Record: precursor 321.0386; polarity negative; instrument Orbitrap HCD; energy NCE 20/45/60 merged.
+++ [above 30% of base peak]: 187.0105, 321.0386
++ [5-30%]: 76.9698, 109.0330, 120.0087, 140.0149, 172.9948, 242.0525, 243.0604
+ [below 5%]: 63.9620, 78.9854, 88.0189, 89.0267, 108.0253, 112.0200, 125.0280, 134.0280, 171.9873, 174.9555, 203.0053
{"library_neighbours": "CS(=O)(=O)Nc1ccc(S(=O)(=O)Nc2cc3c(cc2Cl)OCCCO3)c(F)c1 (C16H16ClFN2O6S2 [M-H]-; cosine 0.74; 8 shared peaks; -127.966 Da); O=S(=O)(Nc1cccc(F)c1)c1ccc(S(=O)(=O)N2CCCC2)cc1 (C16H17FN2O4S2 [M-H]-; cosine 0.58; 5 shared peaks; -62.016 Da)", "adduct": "[M-H]-", "neutral_mass": "322.0457", "candidate_formulas": "C11H15FN2O4S2 (+0.5 ppm), C8H11ClF4N4O3 (+0.9 ppm), C14H12ClFN4S (+1.1 ppm), C12H19O4PS2 (-1.1 ppm); 47 CHNOPSFCl formulas within 5 ppm", "formula": "C11H15FN2O4S2", "smiles": "CS(=O)(=O)Nc1ccc(S(=O)(=O)N2CCCC2)c(F)c1"}
